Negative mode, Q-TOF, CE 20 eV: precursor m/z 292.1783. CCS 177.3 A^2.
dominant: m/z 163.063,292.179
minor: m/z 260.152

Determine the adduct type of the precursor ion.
[M-H]-
Formulas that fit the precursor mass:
C14H23N5O2 (+1.4 ppm), C14H31NOS2 (+3.0 ppm), C13H28ClN3O2 (-4.9 ppm); 8 CHNOPSFCl formulas within 10 ppm
Formula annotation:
C14H23N5O2
Product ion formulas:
163.063 C7H7N4O-
Suggested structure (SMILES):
COC1(C)CCCN(C(=O)NCc2nc(C3CC3)n[nH]2)C1
